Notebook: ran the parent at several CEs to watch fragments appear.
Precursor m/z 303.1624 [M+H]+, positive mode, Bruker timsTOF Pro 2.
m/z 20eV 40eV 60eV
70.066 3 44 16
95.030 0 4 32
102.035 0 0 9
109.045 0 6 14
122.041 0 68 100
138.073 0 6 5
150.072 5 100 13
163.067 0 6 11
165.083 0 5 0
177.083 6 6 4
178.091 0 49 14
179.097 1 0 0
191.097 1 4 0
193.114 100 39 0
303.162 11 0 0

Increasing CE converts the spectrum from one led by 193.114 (C11H14FN2+) to one led by 122.041 (C7H5FN+).
FRAGMENTS: 193.114 C11H14FN2+, 178.091 C10H11FN2+, 163.067 C9H8FN2+, 150.072 C9H9FN+, 122.041 C7H5FN+, 109.045 C7H6F+, 95.030 C6H4F+, 70.066 C4H8N+
FORMULA: C16H19FN4O
SMILES: Fc1ccccc1N1CCN(Cc2noc(C3CC3)n2)CC1
